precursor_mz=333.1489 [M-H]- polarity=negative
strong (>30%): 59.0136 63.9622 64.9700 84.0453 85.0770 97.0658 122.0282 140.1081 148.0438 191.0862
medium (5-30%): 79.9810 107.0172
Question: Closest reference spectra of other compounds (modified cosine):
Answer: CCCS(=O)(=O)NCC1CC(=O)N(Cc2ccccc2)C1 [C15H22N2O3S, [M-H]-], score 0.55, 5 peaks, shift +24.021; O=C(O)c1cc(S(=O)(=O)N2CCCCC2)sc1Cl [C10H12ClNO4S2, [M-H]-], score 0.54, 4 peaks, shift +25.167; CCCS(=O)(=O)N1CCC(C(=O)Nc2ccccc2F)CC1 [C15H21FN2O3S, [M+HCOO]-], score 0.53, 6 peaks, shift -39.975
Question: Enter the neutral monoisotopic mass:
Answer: 334.1562
Question: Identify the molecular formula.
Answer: C14H26N2O5S
Question: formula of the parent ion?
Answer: C14H25N2O5S-
Question: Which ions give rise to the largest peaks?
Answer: 122.0282 C3H8NO2S-; 97.0658 C6H9O-; 85.0770 C4H9N2-; 63.9622 O2S-; 59.0136 C2H3O2-
Question: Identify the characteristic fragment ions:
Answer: 59.0136 = acetate or sugar cross-ring ion
Question: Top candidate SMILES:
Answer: C(=O)(CC(C)(C)CC(=O)O)N1CCN(S(=O)(=O)CCC)CC1
Question: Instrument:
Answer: Orbitrap ID-X
Question: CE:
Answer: 60% (normalized)
